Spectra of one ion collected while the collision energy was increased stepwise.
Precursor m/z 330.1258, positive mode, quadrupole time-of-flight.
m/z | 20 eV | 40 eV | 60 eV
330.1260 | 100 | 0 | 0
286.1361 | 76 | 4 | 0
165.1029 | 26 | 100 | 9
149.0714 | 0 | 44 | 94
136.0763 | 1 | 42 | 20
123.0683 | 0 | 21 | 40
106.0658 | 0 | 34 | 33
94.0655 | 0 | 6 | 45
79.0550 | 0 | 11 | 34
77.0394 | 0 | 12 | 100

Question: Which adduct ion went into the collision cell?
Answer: [M+H]+
Question: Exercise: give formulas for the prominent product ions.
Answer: 286.1361 C16H17FN3O+; 149.0714 C8H9N2O+; 123.0683 C7H9NO+; 94.0655 C6H8N+
Question: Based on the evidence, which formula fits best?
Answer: C17H16FN3O3
Question: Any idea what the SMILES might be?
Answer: COc1c(C)cnc(Cn2nc(-c3ccc(F)cc3)oc2=O)c1C
